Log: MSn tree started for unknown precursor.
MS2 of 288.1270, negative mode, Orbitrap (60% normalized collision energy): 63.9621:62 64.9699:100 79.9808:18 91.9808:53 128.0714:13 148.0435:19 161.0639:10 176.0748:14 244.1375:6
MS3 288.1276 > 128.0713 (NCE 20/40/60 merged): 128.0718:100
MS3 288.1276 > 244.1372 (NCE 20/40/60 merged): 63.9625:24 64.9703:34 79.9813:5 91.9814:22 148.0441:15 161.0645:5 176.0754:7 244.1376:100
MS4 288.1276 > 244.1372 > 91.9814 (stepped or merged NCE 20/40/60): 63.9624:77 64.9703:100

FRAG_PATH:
C13H22NO4S- -(C7H12O2S)-> C6H10NO2-
C13H22NO4S- -(CO2)-> C12H22NO2S- -(C11H20)-> CH2NO2S-
- State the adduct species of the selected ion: [M-H]-
- Which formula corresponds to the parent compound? C13H23NO4S
- Candidate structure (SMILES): CC1CN(S(=O)(=O)CC2CCCCC2)CC1C(=O)O
- Compound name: rac-(3R,4R)-1-cyclohexylmethanesulfonyl-4-methylpyrrolidine-3-carboxylic acid
